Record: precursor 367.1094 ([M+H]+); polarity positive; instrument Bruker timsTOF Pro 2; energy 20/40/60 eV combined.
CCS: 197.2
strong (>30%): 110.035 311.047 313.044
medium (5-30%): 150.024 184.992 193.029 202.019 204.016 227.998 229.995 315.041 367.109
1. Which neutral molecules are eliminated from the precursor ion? C4H8 (butene) to 311.047
2. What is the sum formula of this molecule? C17H20Cl2N4O
3. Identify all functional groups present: urea; benzene ring; pyrazole; aryl chloride
4. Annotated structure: CC(C)(C)n1cc(NC(=O)N2CCc3c(Cl)cc(Cl)cc3C2)cn1
